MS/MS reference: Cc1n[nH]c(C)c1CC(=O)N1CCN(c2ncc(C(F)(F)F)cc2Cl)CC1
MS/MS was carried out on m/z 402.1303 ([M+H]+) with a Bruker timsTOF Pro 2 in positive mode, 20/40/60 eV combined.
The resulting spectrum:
strong (>30%): 109.076 [C6H9N2+] 223.025 [C8H7ClF3N2+] 402.131 [C17H20ClF3N5O+]
medium (5-30%): 137.071 [C7H9N2O+] 266.067 [C10H12ClF3N3+] 382.125 [C17H19ClF2N5O+]
weak (<5%): 68.050 [C4H6N+]
